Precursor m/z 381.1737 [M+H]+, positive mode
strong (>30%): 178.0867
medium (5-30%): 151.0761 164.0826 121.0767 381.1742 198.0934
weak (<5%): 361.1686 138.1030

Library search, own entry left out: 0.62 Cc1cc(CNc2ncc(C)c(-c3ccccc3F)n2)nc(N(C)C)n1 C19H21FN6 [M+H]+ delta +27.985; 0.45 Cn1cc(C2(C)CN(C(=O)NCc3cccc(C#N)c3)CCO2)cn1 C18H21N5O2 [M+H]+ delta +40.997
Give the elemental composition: C18H22F2N4O3
Fragmentation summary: 361.1686 C18H22FN4O3+, 178.0867 C10H12NO2+, 138.1030 C7H12N3+
Translate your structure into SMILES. CCOc1cccc(CNC(=O)NC2CCc3[nH]ncc3C2)c1OC(F)F
Instrument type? Bruker timsTOF Pro 2
Energy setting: 20 eV
CCS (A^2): 185.0
